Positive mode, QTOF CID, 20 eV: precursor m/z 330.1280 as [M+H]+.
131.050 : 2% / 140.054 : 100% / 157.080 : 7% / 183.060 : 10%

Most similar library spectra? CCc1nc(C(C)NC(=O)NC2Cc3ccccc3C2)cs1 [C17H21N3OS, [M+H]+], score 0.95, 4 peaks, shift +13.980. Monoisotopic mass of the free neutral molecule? 329.1198. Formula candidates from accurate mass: C17H19N3O2S (+2.8 ppm), C14H18ClF2N5 (-3.5 ppm), C10H19F3N5O2P (-6.4 ppm), C14H23N3O2S2 (-7.4 ppm); 53 CHNOPSFCl formulas within 10 ppm. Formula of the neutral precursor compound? C17H19N3O2S. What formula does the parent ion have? C17H20N3O2S+. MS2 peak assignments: 183.060 C8H11N2OS+; 157.080 C7H13N2S+; 140.054 C7H10NS+. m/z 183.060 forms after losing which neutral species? C9H9NO. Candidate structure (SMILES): Cc1cnc(C(C)(C)NC(=O)NCc2cc3ccccc3o2)s1.
